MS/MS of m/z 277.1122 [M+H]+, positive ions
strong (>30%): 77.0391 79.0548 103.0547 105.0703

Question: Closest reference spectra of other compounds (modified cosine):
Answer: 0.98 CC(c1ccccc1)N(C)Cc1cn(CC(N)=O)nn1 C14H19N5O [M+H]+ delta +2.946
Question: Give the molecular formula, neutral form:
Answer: C13H16N4OS
Question: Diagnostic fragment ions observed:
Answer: 77.0391 = phenyl
Question: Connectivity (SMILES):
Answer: Cc1ccccc1CSc1nnc(C)n1CC(N)=O
Question: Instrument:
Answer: Bruker timsTOF Pro 2
Question: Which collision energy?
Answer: 60 eV
Question: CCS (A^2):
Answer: 238.8
